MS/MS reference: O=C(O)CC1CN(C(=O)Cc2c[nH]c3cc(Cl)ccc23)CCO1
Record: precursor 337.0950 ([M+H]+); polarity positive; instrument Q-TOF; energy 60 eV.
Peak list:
164.027;100.0
128.050;31.5
129.057;15.9
101.039;5.6
86.061;5.0
102.046;4.0
85.029;2.1
